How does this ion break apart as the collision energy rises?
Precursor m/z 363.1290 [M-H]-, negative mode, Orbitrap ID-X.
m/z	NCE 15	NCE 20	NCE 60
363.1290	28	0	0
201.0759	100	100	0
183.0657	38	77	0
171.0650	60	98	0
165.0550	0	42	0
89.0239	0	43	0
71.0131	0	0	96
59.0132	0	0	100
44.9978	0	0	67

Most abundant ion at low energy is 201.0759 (C9H13O5-); at high energy it is 59.0132 (C2H3O2-).
Q: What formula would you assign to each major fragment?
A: 201.0759 C9H13O5-; 183.0657 C9H11O4-; 171.0650 C8H11O4-; 165.0550 C9H9O3-; 89.0239 C3H5O3-; 59.0132 C2H3O2-; 44.9978 CHO2-
Q: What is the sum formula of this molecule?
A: C15H24O10
Q: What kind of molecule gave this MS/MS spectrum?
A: Organic oxygen compounds / Organooxygen compounds
Q: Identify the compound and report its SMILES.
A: OCC1OC(OC2OCCC3C(O)C4OC4(CO)C23)C(O)C(O)C1O
Q: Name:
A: Dihydrocatalpol
